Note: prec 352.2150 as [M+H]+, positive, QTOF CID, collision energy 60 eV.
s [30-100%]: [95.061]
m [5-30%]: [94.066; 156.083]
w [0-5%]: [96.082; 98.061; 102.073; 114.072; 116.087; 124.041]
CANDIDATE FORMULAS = C17H26FN5O2 (+1.9 ppm), C14H30FN5O2S (-7.7 ppm), C19H29NO5 (+9.0 ppm); 26 CHNOPSFCl formulas within 10 ppm
FORMULA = C17H26FN5O2
PRECURSOR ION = C17H27FN5O2+
FRAGMENTS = 156.083 C8H11FNO+; 124.041 C6H6NO2+; 114.072 C6H9FN+
GROUPS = amide; lactam; tertiary amine; pyrrolidine; imidazole
SMILES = CN1CC(C(=O)N(C)CC2CC(F)CN2Cc2nccn2C)CC1=O
